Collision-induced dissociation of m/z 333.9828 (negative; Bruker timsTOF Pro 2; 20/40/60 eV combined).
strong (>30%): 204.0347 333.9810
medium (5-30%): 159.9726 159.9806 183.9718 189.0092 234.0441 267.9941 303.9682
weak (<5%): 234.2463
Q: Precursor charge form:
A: [M-H]-
Q: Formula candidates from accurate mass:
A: C11H11Cl2N3O3S (+0.8 ppm), C9H13Cl2FNO5P (+2.5 ppm), C14H3F2NO7 (+6.9 ppm), C8H10ClF3N3O2PS (+8.6 ppm), C8H15Cl2N3O3S2 (-9.3 ppm); 86 CHNOPSFCl formulas within 10 ppm
Q: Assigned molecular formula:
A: C11H11Cl2N3O3S
Q: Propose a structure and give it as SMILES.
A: Cn1c(CO)cnc1S(=O)(=O)Cc1ncc(Cl)cc1Cl
